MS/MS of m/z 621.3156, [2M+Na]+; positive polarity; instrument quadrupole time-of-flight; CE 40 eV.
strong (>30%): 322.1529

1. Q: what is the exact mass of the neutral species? 299.1634
2. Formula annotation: C17H21N3O2
3. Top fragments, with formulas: 322.1529 C17H21N3NaO2+
